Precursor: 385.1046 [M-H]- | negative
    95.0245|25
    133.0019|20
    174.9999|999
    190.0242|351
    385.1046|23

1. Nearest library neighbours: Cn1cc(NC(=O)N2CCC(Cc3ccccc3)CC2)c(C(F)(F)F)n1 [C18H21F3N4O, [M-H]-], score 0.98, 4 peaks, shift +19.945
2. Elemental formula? C17H18ClF3N4O
3. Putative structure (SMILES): Cn1cc(NC(=O)N2CCC(c3cccc(Cl)c3)CC2)c(C(F)(F)F)n1
4. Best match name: 4-(3-chlorophenyl)-N-[1-methyl-3-(trifluoromethyl)-1H-pyrazol-4-yl]piperidine-1-carboxamide
5. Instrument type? Bruker timsTOF Pro 2
6. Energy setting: 40 eV
7. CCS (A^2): 193.8
